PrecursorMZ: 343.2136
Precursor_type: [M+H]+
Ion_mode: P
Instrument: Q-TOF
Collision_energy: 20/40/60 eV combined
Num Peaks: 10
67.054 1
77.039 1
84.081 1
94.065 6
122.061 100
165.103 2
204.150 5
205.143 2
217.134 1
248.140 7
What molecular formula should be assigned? C19H26N4O2. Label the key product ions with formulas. 248.140 C13H18N3O2+, 122.061 C7H8NO+, 94.065 C6H8N+. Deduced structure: Cc1ccc(C(=O)NCCN(C(=O)c2ccc(C)n2C)C2CC2)n1C.
